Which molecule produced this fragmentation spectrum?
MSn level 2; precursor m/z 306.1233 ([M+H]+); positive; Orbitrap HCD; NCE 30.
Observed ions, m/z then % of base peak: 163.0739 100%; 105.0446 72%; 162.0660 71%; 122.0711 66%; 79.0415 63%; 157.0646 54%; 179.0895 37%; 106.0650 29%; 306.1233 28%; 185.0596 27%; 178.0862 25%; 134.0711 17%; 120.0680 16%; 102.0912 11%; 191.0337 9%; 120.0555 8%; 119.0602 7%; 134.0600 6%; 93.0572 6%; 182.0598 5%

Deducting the [M+H]+ adduct from the precursor gives 306.1233 - 1.0073 = 305.1160 Da.
Mass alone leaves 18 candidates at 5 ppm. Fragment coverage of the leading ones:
C8H13F2N9O2 0.0 ppm, 93%
C18H15N3O2 -1.3 ppm, 93%
C9H17FN7O2P -1.7 ppm, 93%
Tied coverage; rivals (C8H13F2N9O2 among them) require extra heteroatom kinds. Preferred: C18H15N3O2, -1.3 ppm, RDBE 13.
Identify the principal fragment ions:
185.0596 C12H9O2+, loss of C6H7N3
163.0739 C8H9N3O+, loss of C10H7O
162.0660 C8H8N3O+, loss of C10H8O
157.0646 C11H9O+, loss of C7H7N3O
122.0711 C6H8N3+, loss of C12H8O2
105.0446 C6H5N2+, loss of C12H11NO2
79.0415 C5H5N+, loss of C13H11N2O2
Note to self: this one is c1cccc2cccc(OCC(=O)NN=Cc3cccnc3)c12, C18H15N3O2.
